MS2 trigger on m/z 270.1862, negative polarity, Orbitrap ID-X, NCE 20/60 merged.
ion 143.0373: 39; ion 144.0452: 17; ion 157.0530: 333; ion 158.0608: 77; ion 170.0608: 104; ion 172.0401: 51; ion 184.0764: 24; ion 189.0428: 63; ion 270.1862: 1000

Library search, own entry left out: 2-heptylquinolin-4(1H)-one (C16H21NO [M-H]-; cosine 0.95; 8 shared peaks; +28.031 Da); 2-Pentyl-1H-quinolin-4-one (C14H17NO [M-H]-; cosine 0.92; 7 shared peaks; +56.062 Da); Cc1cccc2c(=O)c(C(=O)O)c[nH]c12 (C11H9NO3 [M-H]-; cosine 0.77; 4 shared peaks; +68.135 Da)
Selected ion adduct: [M-H]-
Which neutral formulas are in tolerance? C18H25NO (-0.5 ppm), C13H25F4N (+4.3 ppm), C15H26FNO2 (-4.7 ppm); 4 CHNOPSFCl formulas within 5 ppm
Based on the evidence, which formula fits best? C18H25NO
Annotated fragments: 170.0608 C11H8NO-, 158.0608 C10H8NO-, 157.0530 C10H7NO-, 143.0373 C9H5NO-
Name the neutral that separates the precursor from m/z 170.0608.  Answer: C7H16
What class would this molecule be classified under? Quinolines and derivatives
Common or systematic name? 2-Nonylquinolin-4(1h)-One
Inferred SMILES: CCCCCCCCCc1cc(=O)c2ccccc2[nH]1
Anyone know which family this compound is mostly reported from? Rutaceae
